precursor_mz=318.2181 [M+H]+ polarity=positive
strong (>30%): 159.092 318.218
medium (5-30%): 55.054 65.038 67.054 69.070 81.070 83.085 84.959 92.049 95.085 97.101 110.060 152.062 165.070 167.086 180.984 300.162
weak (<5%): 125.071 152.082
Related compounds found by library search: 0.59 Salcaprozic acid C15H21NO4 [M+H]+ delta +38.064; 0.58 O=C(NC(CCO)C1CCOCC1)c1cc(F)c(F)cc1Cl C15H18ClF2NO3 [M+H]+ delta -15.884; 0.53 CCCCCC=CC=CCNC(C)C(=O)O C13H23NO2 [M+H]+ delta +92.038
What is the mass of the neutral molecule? 317.2103
Possible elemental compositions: C11H27N9S (-0.6 ppm), C18H27N3O2 (+1.6 ppm), C16H32NO3P (-3.6 ppm); 7 CHNOPSFCl formulas within 5 ppm
Formula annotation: C18H27N3O2
Annotate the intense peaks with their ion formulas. 159.092 C10H11N2+; 83.085 C6H11+; 81.070 C6H9+; 69.070 C5H9+; 55.054 C4H7+
Report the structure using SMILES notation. CCCCC1CCC(c2nc(C#N)c(N3CCOCC3)o2)CC1
Title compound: 2-(4-butylcyclohexyl)-5-(4-morpholinyl)-1,3-oxazole-4-carbonitrile
Instrument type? Orbitrap ID-X, MSn scans merged into one pseudo-MS2
Energy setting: NCE 20/40/45/60 merged
